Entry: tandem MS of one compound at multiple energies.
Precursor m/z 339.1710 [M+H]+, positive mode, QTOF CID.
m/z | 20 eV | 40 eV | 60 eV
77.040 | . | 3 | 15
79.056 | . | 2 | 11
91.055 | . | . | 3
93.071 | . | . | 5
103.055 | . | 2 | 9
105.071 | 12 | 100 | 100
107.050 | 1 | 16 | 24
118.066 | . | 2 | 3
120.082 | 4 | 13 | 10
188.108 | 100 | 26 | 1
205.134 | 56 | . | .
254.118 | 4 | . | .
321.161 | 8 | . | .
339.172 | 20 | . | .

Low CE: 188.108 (C12H14NO+) most intense. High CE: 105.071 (C8H9+) most intense.
fragments: 205.134 C12H17N2O+; 188.108 C12H14NO+; 120.082 C8H10N+; 107.050 C7H7O+; 105.071 C8H9+; 79.056 C6H7+; 77.040 C6H5+
formula: C20H22N2O3
smiles: O=C(Cc1ccccc1O)NCc1ccccc1CN1CCCC1=O
